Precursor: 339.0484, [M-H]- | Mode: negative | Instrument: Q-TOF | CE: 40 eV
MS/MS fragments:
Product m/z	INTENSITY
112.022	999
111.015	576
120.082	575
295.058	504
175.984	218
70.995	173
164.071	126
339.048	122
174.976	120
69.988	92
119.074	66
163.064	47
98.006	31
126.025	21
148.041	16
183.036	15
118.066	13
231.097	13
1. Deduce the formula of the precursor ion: C14H15N2O4S2-
2. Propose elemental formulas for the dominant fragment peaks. 295.058 C13H15N2O2S2-, 175.984 C5H6NO2S2-, 174.976 C5H5NO2S2-, 164.071 C9H10NO2-, 120.082 C8H10N-, 119.074 C8H9N-, 112.022 C5H6NS-, 111.015 C5H5NS-
3. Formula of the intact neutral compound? C14H16N2O4S2
4. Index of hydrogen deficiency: 8
5. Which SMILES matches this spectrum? n1c(C)sc(S(=O)(=O)Nc2ccc(C(=O)O)c(C)c2C)c1C
